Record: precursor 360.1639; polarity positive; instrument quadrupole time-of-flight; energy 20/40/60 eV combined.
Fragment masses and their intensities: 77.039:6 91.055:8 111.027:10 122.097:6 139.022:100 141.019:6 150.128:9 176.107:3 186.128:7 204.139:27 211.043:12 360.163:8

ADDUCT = [M+H]+
FORMULA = C20H25NO3S
SMILES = CCc1cccc(CC)c1NC(=O)CCS(=O)(=O)c1ccc(C)cc1
